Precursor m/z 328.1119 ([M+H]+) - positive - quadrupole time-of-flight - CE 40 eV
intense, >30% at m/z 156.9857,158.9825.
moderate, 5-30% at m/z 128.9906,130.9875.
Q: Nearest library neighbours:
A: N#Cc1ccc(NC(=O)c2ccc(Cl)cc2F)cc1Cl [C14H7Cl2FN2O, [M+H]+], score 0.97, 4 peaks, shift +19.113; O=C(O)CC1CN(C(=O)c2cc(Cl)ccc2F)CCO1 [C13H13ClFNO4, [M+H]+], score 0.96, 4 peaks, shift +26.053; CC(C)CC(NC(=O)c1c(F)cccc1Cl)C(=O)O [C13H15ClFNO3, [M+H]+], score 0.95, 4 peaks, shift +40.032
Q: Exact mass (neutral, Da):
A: 327.1037
Q: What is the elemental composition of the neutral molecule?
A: C16H19ClFNO3
Q: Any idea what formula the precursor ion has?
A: C16H20ClFNO3+
Q: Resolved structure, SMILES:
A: CCOC(=O)CC1CCN(C(=O)c2ccc(F)c(Cl)c2)CC1
